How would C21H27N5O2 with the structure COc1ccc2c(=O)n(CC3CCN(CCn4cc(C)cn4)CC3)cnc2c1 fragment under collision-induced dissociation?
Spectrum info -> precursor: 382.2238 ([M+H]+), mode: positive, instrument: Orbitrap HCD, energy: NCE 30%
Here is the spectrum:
124.112 18 <C8H14N+>;
206.165 100 <C12H20N3+>;
300.170 44 <C17H22N3O2+>;
382.223 9 <C21H28N5O2+>
